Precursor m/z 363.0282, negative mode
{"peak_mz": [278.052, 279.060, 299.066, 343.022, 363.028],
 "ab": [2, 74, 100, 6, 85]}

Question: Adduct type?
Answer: [M-H]-
Question: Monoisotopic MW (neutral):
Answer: 364.0352
Question: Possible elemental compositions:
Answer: C16H10F6OS (-0.5 ppm), C16H13FN2O3S2 (+0.9 ppm), C13H14F2N2O4S2 (-2.3 ppm), C15H9FN2O8 (+3.2 ppm), C15H8F3N4O2P (+4.9 ppm); 172 CHNOPSFCl formulas within 10 ppm
Question: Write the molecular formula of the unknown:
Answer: C16H13FN2O3S2
Question: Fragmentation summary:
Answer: 343.022 C16H11N2O3S2-, 299.066 C16H12FN2OS-
Question: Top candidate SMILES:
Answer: O=c1[nH]c(Cc2ccccc2F)nc2sc3c(c12)CCS(=O)(=O)C3
Question: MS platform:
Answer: Bruker timsTOF Pro 2
Question: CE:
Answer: 20 eV
Question: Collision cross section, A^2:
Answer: 251.4
